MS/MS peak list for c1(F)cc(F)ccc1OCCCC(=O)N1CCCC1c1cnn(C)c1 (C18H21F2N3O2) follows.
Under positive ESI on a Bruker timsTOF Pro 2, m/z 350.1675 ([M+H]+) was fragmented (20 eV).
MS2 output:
70.0666, 21 (C4H8N+); 135.0923, 37; 152.1192, 37; 199.0573, 18 (C10H9F2O2+); 220.1450, 20; 268.1154, 13 (C14H16F2NO2+); 350.1687, 100 (C18H22F2N3O2+)
CCS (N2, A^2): 183.0
